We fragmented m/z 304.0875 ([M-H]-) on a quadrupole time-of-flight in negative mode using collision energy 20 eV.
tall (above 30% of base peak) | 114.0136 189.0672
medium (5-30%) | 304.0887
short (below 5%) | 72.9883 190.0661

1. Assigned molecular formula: C13H15N5O2S
2. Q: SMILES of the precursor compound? CNC(=O)c1cccc(CNC(=O)Nc2nnc(C)s2)c1
